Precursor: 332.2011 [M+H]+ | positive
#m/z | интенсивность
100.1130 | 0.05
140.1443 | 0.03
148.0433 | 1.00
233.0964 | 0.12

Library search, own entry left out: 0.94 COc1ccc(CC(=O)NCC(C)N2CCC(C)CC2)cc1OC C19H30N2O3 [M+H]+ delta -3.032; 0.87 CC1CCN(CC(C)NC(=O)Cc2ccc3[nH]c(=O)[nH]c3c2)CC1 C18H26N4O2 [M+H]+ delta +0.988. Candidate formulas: C15H29N3O3S (+2.6 ppm), C10H27F2N7OS (-8.3 ppm), C13H28F3N3OS (+10.0 ppm); 23 CHNOPSFCl formulas within 10 ppm. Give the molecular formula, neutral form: C15H29N3O3S. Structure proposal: O=S1(=O)CCN(CC(=O)NCC(C)N2CCC(C)CC2)CC1. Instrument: Bruker timsTOF Pro 2. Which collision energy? 40 eV. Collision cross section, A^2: 182.0.
